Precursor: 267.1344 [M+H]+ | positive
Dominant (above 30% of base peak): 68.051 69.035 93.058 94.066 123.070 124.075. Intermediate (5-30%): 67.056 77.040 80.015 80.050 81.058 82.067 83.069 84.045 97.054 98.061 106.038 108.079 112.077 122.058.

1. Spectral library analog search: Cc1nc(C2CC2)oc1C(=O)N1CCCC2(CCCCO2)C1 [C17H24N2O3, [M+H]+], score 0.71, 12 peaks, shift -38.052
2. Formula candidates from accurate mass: C13H18N2O4 (+1.8 ppm), C14H14N6 (-3.3 ppm), C16H17F3 (-4.2 ppm); 16 CHNOPSFCl formulas within 10 ppm
3. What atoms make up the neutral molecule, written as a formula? C13H18N2O4
4. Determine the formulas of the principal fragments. 124.075 C7H10NO+, 123.070 C7H9NO+, 94.066 C6H8N+, 93.058 C6H7N+, 84.045 C4H6NO+, 80.050 C5H6N+, 69.035 C4H5O+, 68.051 C4H6N+
5. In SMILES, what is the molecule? Cc1nc(C2CC2)oc1C(=O)NC(C(=O)O)C(C)C
6. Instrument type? Bruker timsTOF Pro 2
7. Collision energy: 60 eV
8. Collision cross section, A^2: 168.6
